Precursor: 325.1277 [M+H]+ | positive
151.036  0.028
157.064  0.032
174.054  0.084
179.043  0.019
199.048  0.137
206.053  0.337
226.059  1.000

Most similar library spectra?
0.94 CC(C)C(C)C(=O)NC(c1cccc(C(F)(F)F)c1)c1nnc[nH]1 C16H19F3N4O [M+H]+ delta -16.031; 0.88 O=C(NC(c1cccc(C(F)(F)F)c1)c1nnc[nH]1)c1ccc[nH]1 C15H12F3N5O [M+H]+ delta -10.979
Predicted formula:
C15H15F3N4O
Give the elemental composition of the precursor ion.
C15H16F3N4O+
Which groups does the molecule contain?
amide; benzene ring; trifluoromethyl
Suggested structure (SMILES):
C(C(=O)NC(c1cccc(C(F)(F)F)c1)c1nnc[nH]1)C1CC1
Instrument:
Bruker timsTOF Pro 2
Energy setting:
40 eV
CCS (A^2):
174.2
